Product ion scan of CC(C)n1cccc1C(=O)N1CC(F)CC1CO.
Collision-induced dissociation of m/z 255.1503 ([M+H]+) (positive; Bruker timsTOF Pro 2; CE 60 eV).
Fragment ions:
66.034 223 C4H4N+
82.066 31 C5H8N+
94.029 999 C5H4NO+
102.072 54 C5H9FN+
Collision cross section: 155.4
